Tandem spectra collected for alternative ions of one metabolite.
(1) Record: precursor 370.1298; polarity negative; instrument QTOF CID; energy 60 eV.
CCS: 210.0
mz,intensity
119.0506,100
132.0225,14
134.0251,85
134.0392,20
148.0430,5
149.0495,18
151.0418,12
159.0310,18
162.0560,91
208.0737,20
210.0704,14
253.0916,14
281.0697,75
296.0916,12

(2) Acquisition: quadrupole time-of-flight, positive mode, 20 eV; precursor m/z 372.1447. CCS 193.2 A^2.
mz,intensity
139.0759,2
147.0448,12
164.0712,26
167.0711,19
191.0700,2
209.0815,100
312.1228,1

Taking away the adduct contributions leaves 371.1371 from 370.1298 as [M-H]-; 371.1374 from 372.1447 as [M+H]+.
formula: C20H21NO6
fragments: from the [M-H]- precursor, 281.0697 C16H11NO4-; 162.0560 C9H8NO2-; 134.0392 C8H6O2-; 134.0251 C7H4NO2-; 119.0506 C8H7O-
name: 3-[(2,3-dihydro-1-benzofuran-5-yl)formamido]-3-(3,4-dimethoxyphenyl)propanoic acid
smiles: COc1ccc(C(CC(=O)O)NC(=O)c2ccc3c(c2)CCO3)cc1OC
